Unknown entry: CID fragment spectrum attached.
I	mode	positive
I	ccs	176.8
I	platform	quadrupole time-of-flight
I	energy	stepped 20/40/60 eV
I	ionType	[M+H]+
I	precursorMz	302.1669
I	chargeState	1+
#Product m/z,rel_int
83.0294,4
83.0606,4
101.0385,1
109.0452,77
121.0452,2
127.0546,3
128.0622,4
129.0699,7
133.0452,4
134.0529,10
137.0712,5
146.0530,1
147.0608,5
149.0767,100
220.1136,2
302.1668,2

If [M+H]+ is correct, the neutral compound is 302.1669 - 1.0073 = 301.1596 Da.
Q: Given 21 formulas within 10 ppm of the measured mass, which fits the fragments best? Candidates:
C14H21F2N3O2 -1.9 ppm, 90%
C17H20FN3O +1.9 ppm, 100%
C10H17F2N9 +7.1 ppm, 96%
C14H24FN3OS -9.3 ppm, 90%
With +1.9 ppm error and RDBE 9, C17H20FN3O fits the fragments better than the alternatives.
Top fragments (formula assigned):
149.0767 C10H10F+, loss of C7H11N3O
147.0608 C10H8F+, loss of C7H13N3O
137.0712 C7H9N2O+, loss of C10H12FN
134.0529 C9H7F+, loss of C8H14N3O
133.0452 C9H6F+, loss of C8H15N3O
129.0699 C10H9+, loss of C7H12FN3O
109.0452 C7H6F+, loss of C10H15N3O; fluorobenzyl
83.0606 C4H7N2+, loss of C13H14FNO
The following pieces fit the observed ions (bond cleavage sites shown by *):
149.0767 *C(c1ccc(F)cc1)C1CC1
147.0608 *C(c1ccc(F)cc1)C1CC1
137.0712 *C(=O)CCn1cc(C)cn1
129.0699 *c1ccc(C(*)C2CC2)cc1
Result: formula C17H20FN3O, SMILES Cc1cnn(CCC(=O)NC(c2ccc(F)cc2)C2CC2)c1
